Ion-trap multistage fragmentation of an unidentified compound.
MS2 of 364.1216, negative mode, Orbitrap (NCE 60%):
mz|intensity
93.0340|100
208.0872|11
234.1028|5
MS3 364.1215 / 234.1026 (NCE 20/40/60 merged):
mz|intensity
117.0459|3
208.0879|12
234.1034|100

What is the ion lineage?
C21H19ClN3O-, minus C6H7ClO gives C15H12N3-
Give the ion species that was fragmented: [M+Cl]-
Which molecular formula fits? C21H19N3O
Chemical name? N-[1-(2-phenoxyethyl)-1H-benzimidazol-2-yl]-N-phenylamine
Structure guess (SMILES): c1ccc(OCCn2c(Nc3ccccc3)nc3ccccc32)cc1
